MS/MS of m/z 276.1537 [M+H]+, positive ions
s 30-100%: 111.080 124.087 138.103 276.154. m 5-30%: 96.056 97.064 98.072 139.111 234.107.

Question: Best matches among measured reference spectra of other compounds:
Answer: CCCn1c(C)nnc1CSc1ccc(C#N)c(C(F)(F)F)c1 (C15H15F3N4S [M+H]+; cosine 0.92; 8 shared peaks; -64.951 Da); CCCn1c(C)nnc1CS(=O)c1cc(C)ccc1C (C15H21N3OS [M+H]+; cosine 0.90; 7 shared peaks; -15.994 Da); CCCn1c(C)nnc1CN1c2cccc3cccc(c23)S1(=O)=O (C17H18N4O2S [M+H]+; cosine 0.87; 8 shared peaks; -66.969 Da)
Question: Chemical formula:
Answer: C15H21N3S
Question: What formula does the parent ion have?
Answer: C15H22N3S+
Question: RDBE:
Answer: 7
Question: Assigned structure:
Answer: CCCn1c(C)nnc1CSc1cc(C)ccc1C
Question: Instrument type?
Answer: Bruker timsTOF Pro 2
Question: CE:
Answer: 20/40/60 eV combined
Question: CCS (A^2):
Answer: 163.6
